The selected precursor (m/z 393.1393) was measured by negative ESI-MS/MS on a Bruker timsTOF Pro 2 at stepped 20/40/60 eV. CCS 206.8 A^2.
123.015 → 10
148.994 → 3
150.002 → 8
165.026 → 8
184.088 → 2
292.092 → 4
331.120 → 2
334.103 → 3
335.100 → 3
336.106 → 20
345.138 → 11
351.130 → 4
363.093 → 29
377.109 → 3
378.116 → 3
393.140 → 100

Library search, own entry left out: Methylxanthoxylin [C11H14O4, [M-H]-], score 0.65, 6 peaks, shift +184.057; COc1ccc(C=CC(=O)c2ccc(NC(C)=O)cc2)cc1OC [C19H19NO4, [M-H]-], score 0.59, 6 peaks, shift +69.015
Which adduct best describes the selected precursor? [M-H]-
Possible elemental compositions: C21H22N4O2S (+0.6 ppm), C18H29ClFO4P (-2.6 ppm), C20H27ClN2O2S (-4.1 ppm), C18H26N4O2S2 (-8.0 ppm); 143 CHNOPSFCl formulas within 10 ppm
Provide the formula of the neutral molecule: C21H22N4O2S
Key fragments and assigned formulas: 378.116 C20H18N4O2S-; 377.109 C20H17N4O2S-; 363.093 C19H15N4O2S-; 351.130 C19H19N4OS-; 292.092 C17H14N3S-
Elucidated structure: CSc1cc(C(=O)Nc2cc(-c3ccccc3C)nn2C)ccc1NC(C)=O
